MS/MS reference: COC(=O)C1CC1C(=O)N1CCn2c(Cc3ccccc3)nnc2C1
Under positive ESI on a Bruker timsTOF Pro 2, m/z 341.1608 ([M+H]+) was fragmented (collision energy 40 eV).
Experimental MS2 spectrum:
```
71.0505=4
91.0552=12
95.0136=15
99.0452=33
118.0662=8
127.0403=44
138.0558=10
144.0817=8
160.0876=10
172.0875=84
213.1142=32
215.1299=100
253.1455=13
281.1410=39
309.1349=4
341.1622=23
```
